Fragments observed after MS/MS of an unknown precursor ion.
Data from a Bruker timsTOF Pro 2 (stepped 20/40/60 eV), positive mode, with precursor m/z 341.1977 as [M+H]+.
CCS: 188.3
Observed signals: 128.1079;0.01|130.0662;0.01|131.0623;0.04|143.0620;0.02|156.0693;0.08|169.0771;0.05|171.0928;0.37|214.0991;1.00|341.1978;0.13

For [M+H]+ the neutral molecule weighs 341.1977 - 1.0073 = 340.1904.
Elemental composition C19H24N4O2 (+1.5 ppm, RDBE 10), picked from 39 formulas within 10 ppm.
Diagnostic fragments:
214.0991 C12H12N3O+, loss of C7H13NO
171.0928 C11H11N2+, loss of C8H14N2O2
169.0771 C11H9N2+, loss of C8H16N2O2
156.0693 C10H8N2+, loss of C9H17N2O2
131.0623 C8H7N2+, loss of C11H18N2O2
Bond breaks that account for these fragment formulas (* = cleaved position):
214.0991 *C(=O)NCc1nc2ccccc2n1C1CC1
171.0928 *Cc1nc2ccccc2n1C1CC1
169.0771 *Cc1nc2ccccc2n1C1CC1
156.0693 *c1nc2ccccc2n1C1CC1
Note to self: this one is O=C(NCc1nc2ccccc2n1C1CC1)N1CCC2(CCOC2)C1, C19H24N4O2.
